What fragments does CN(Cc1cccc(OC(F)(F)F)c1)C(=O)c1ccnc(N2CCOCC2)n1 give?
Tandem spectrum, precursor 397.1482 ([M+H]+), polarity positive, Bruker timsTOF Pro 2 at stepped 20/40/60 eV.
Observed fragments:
MZ | RelativeIntensity
---: | ---:
83.0300 | 0.06
93.0454 | 0.05
109.0454 | 0.23
120.0563 | 0.02
162.0669 | 0.03
164.0824 | 0.08
175.0374 | 1.00
203.0932 | 0.03
221.1038 | 0.06
338.1120 | 0.07
397.1495 | 0.77
Collision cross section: 185.7
